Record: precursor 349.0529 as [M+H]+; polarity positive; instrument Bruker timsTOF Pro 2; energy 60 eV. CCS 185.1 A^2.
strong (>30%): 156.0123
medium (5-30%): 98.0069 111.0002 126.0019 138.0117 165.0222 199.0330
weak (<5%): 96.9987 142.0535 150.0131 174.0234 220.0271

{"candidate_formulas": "C13H18ClN2O3PS (-2.3 ppm), C15H13ClN4O2S (+2.4 ppm), C10H18FO8PS (+3.5 ppm), C10H13N4O8P (-4.2 ppm), C16H8N6O2S (+7.7 ppm); 131 CHNOPSFCl formulas within 10 ppm", "formula": "C15H13ClN4O2S", "smiles": "COCc1nc(C(=O)Nc2cnn(-c3ccccc3Cl)c2)cs1"}
